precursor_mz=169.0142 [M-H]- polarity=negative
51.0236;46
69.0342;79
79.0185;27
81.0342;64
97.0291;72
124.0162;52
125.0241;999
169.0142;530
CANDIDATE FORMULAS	C7H6O5 (-0.3 ppm), C5H8F2O2S (+1.0 ppm)
FORMULA	C7H6O5
FRAGMENTS	125.0241 C6H5O3-; 124.0162 C6H4O3-; 97.0291 C5H5O2-; 81.0342 C5H5O-
NAME	Gallic acid
SMILES	O=C(O)c1cc(O)c(O)c(O)c1
REPORTED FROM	Vitis vinifera, Camellia sinensis, Terminalia chebula and 307 more
INSTRUMENT	Orbitrap ID-X
COLLISION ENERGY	NCE 20/30/60 merged
